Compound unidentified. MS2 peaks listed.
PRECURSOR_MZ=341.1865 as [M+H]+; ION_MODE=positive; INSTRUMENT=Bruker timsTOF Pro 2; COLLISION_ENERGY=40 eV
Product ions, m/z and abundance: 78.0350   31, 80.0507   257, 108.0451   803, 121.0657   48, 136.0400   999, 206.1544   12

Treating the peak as [M+H]+ leaves a neutral of 341.1865 - 1.0073 = 340.1792 Da.
Taking C20H24N2O3 from the 42 candidates at 10 ppm (+1.6 ppm error, RDBE 10).
Fragment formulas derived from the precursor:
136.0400 C7H6NO2+, loss of C13H19NO
121.0657 C8H9O+, loss of C12H16N2O2
108.0451 C6H6NO+, loss of C14H19NO2
80.0507 C5H6N+, loss of C15H19NO3
78.0350 C5H4N+, loss of C15H21NO3
Top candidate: 1-{2-[2-(4-methoxyphenyl)azepan-1-yl]-2-oxoethyl}-1,2-dihydropyridin-2-one, C20H24N2O3, SMILES COc1ccc(C2CCCCCN2C(=O)Cn2ccccc2=O)cc1
Why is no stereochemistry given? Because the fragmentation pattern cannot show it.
